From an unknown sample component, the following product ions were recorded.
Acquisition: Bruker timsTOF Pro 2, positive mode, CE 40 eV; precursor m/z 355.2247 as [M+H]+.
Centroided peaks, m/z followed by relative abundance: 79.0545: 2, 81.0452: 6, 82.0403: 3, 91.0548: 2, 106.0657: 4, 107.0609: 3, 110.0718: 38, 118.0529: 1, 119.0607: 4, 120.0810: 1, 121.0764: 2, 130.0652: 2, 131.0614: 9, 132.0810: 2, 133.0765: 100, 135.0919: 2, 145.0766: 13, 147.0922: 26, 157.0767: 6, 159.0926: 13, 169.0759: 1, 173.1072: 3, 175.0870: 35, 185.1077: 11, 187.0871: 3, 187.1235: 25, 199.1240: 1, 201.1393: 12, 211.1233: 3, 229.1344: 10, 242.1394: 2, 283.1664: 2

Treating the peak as [M+H]+ leaves a neutral of 355.2247 - 1.0073 = 354.2174 Da.
Got 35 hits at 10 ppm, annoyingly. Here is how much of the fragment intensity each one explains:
C16H27FN6O2 -1.5 ppm, 88%
C19H26N6O +1.7 ppm, 100%
C17H31N4O2P -2.9 ppm, 88%
Top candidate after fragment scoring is C19H26N6O at +1.7 ppm with RDBE 10.
Taking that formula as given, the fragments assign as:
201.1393 C13H17N2+, loss of C6H10N4O
187.1235 C12H15N2+, loss of C7H12N4O
185.1077 C12H13N2+, loss of C7H14N4O
175.0870 C10H11N2O+, loss of C9H16N4
159.0926 C10H11N2+, loss of C9H16N4O
147.0922 C9H11N2+, loss of C10H16N4O
145.0766 C9H9N2+, loss of C10H18N4O
133.0765 C8H9N2+, loss of C11H18N4O
110.0718 C5H8N3+, loss of C14H19N3O
Record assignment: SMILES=CCn1ncc(CNC(=O)C2C3CCC2(c2ccnn2C2CCC2)C3)n1; formula=C19H26N6O
